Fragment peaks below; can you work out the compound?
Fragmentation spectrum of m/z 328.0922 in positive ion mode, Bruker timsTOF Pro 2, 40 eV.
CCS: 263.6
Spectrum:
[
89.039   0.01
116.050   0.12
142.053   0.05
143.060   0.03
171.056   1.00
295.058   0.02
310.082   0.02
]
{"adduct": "[M+H]+", "formula": "C17H14FN3OS", "smiles": "CSc1ccc(NC(=O)c2ccn(-c3ccccc3)n2)cc1F"}
